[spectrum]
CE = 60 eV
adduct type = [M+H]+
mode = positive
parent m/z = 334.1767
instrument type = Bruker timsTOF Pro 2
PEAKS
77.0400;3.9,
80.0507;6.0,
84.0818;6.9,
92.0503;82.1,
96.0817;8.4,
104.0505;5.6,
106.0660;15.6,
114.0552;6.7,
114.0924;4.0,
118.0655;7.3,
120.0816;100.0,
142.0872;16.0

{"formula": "C17H23N3O4", "smiles": "CC(C)(C(=O)NC1CCCCN(CC(=O)O)C1=O)c1cccnc1", "name": "2-{3-[2-methyl-2-(pyridin-3-yl)propanamido]-2-oxoazepan-1-yl}acetic acid"}
